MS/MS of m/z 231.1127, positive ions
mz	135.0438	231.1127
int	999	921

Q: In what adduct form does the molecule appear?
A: [M+H]+
Q: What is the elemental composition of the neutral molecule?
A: C13H14N2O2
Q: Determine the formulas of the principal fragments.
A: 135.0438 C8H7O2+
Q: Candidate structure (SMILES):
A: Cc1cc(C)n(Cc2cccc(C(=O)O)c2)n1
Q: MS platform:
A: Orbitrap ID-X
Q: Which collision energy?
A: 20% (normalized)
